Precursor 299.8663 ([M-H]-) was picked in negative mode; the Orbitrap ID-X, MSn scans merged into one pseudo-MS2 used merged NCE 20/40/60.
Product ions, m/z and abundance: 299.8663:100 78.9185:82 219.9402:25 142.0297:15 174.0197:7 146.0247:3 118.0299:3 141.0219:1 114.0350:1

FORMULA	C9H5Br2NO
NAME	5,6-Dibromo-1H-indole-3-carbaldehyde
SMILES	O=Cc1c[nH]c2cc(Br)c(Br)cc12
